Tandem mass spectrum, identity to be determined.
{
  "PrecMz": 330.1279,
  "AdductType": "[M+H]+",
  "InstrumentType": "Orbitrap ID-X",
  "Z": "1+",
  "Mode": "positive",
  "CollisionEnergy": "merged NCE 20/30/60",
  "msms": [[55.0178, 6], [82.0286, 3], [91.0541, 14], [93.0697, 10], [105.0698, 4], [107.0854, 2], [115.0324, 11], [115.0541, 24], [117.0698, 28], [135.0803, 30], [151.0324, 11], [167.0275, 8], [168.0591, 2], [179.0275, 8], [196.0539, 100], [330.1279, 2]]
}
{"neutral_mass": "329.1198", "precursor_ion": "C17H20N3O2S+", "fragments": "196.0539 C8H10N3OS+; 135.0803 C9H11O+; 117.0698 C9H9+; 115.0541 C9H7+; 91.0541 C7H7+", "diagnostic_ions": "91.0541 = benzyl/tropylium", "formula": "C17H19N3O2S", "rdbe": "10", "groups": "alcohol, secondary amine, benzene ring, thiazole, pyrimidine", "smiles": "Cc1cn2c(=O)cc(CNC(CO)c3ccccc3C)nc2s1"}
